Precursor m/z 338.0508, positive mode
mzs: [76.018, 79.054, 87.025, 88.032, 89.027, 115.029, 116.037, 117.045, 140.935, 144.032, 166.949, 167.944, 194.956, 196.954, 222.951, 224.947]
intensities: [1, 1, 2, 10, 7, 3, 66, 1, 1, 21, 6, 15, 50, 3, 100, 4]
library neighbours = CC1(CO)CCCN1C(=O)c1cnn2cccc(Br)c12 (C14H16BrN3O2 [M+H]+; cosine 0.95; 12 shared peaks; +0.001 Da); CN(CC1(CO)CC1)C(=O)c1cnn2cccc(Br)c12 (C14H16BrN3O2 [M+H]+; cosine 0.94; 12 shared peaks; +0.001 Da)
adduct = [M+H]+
neutral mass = 337.0426
formula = C14H16BrN3O2
fragments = 222.951 C8H4BrN2O+; 194.956 C7H4BrN2+; 144.032 C8H4N2O+; 116.037 C7H4N2+
rdbe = 8
smiles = O=C(c1cnn2cccc(Br)c12)N1CCCC(O)CC1
instrument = Bruker timsTOF Pro 2
collision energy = 60 eV
ccs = 163.6
